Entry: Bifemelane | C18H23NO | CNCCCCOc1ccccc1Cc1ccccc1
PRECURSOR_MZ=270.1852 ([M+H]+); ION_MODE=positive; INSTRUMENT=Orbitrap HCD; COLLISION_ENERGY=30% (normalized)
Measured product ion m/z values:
44.0494; 80 "C2H6N+" | 86.0962; 999 "C5H12N+" | 91.0540; 197 "C7H7+" | 107.0490; 61 "C7H7O+" | 197.0959; 66 "C14H13O+" | 239.1427; 25 "C17H19O+" | 270.1848; 47 "C18H24NO+"
